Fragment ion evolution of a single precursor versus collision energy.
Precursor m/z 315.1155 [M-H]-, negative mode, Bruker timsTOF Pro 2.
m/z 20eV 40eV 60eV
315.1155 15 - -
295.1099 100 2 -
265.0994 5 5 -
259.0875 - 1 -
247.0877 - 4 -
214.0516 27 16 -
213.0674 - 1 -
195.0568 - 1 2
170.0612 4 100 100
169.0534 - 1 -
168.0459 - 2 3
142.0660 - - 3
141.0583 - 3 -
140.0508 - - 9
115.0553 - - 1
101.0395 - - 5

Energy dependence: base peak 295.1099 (C17H15N2O3-) at low CE -> 170.0612 (C11H8NO-) at high CE.
Fragment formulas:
295.1099 C17H15N2O3-, 170.0612 C11H8NO-
Elemental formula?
C17H17FN2O3
Predicted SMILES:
O=C(c1ccc(-c2ccccc2)[nH]c1=O)N1CC(F)CC1CO
